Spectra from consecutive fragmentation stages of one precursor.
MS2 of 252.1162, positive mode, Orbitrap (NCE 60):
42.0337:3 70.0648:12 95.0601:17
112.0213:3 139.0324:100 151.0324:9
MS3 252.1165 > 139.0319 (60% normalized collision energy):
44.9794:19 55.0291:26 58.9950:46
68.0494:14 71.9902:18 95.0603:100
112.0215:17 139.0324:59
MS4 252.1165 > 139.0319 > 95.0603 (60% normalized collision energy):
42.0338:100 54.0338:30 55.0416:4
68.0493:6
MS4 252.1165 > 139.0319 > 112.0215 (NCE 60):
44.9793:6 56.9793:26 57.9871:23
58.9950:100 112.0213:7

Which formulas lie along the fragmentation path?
C12H18N3OS+ -(C6H11NO)-> C6H7N2S+ -(CS)-> C5H7N2+
C12H18N3OS+ -(C6H11NO)-> C6H7N2S+ -(CHN)-> C5H6NS+
Which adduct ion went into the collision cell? [M+H]+
Neutral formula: C12H17N3OS
Assigned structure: Cc1nc2sccn2c1CNC1CCOCC1
Which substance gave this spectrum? N-({6-methylimidazo[2,1-b][1,3]thiazol-5-yl}methyl)oxan-4-amine
